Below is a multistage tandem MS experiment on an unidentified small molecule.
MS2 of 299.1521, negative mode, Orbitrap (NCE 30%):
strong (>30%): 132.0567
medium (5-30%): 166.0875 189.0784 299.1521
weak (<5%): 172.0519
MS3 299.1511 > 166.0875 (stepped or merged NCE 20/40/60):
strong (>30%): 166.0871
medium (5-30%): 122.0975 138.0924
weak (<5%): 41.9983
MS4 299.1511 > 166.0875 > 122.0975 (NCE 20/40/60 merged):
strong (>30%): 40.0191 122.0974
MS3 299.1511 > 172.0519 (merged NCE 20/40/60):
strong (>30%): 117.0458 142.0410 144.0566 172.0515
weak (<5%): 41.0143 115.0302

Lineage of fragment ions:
C16H19N4O2- -(C7H7N3)-> C9H12NO2- -(CO2)-> C8H12N-
C16H19N4O2- -(C7H13NO)-> C9H6N3O-
Ionization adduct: [M-H]-
Suggest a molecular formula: C16H20N4O2
Elucidated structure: O=C(CNC(=O)C1CCCCC1)Nc1nc2ccccc2[nH]1
